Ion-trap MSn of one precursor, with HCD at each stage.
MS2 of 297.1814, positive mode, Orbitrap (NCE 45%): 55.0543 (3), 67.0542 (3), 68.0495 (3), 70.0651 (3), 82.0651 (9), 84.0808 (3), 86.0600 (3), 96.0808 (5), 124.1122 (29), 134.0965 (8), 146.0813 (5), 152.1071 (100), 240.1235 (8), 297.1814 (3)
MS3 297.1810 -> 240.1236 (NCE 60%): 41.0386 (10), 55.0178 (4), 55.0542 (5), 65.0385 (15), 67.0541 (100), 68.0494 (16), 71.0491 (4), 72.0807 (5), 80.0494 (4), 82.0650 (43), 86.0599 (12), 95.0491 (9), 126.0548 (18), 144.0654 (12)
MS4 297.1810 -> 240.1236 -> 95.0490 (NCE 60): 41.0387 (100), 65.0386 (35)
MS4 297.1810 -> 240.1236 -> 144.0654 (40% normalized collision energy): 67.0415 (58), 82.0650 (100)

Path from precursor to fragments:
C15H25N2O4+ -(C3H7N)-> C12H18NO4+ -(C6H11NO3)-> C6H7O+
C15H25N2O4+ -(C3H7N)-> C12H18NO4+ -(C6H8O)-> C6H10NO3+
Adduct: [M+H]+
Formula: C15H24N2O4
Smiles: COC(=O)C1CC(O)CN1C(=O)C1CCN(C2CC2)CC1
